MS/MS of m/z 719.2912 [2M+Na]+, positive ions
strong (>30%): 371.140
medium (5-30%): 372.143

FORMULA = C18H24N2O3S
PRECURSOR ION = C36H48N4NaO6S2+
INSTRUMENT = Bruker timsTOF Pro 2
COLLISION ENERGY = 40 eV
CCS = 254.5
